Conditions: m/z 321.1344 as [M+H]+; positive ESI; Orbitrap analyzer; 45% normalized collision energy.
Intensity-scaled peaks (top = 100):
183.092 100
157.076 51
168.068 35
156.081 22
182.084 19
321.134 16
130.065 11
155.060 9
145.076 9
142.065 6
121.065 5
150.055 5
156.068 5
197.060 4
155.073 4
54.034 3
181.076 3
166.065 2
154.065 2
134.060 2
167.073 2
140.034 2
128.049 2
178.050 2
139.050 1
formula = C18H16N4O2
groups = amide, aniline nitrogen, benzene ring, pyridine
smiles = NC(=O)c1cc(OC2CN(c3ccnc4ccccc34)C2)ccn1
